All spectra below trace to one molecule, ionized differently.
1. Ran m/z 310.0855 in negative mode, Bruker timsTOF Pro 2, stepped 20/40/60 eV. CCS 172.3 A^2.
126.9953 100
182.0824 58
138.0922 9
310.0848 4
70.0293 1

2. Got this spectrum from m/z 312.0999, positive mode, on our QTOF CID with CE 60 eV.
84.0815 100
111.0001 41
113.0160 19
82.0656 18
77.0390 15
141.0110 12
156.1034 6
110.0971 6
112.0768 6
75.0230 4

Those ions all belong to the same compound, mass 311.0928 from 310.0855 as [M-H]-, 311.0926 from 312.0999 as [M+H]+.
1. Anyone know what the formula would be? C15H18ClNO4
2. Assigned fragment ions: from the [M-H]- precursor, 182.0824 C9H12NO3-; 138.0922 C8H12NO-; 126.9953 C6H4ClO-
3. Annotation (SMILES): CC1(C(=O)O)CCN(C(=O)CCOc2ccccc2Cl)C1
